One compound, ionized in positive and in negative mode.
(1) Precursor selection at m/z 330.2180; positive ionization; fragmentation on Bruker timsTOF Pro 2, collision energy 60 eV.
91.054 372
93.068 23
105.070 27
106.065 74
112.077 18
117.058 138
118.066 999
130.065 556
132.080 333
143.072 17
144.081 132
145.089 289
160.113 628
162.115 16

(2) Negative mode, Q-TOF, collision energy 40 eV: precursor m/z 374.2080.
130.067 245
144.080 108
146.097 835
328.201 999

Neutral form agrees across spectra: 329.2107 from 330.2180 as [M+H]+; 329.2098 from 374.2080 as [M+HCOO]-.
1. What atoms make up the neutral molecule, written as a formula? C19H27N3O2
2. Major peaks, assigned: from the [M+H]+ precursor, 160.113 C11H14N+, 132.080 C9H10N+, 130.065 C9H8N+, 118.066 C8H8N+, 91.054 C7H7+
3. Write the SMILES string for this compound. CC1CCc2ccccc2N1CCC(=O)NC1CCC(=O)N(C)C1
